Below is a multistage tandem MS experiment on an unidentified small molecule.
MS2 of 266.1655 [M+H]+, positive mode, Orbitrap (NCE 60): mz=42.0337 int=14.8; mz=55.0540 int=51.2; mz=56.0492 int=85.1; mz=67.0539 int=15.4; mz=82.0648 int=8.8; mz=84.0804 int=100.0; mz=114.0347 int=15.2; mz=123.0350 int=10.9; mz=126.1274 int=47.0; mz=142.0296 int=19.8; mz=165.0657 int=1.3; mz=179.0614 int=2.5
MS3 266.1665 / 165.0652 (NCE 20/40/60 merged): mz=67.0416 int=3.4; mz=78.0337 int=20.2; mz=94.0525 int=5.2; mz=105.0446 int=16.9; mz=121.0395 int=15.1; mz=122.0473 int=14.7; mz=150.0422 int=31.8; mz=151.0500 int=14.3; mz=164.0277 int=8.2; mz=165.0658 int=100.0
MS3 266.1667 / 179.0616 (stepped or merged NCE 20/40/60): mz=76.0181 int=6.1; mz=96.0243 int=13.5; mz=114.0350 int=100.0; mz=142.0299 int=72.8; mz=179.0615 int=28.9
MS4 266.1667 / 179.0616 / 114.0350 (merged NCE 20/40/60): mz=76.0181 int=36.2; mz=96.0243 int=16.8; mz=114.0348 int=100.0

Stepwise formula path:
C14H21FN3O+, minus C5H13N gives C9H8FN2O+
formula: C14H20FN3O
smiles: CC(C)N1CCC(NC(=O)c2ccc(F)cn2)CC1
